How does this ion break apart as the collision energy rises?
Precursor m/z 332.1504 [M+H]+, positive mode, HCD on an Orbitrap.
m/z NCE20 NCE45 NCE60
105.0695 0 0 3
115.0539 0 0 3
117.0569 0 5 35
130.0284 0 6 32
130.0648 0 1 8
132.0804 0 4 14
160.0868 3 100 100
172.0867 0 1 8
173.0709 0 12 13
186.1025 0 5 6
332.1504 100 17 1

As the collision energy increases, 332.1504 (C19H18N5O+) gives way to 160.0868 (C9H10N3+) as the dominant ion.
{"formula": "C19H17N5O", "smiles": "Cc1cc(-c2ccncc2)nn1CCNC(=O)c1cccc(C#N)c1"}
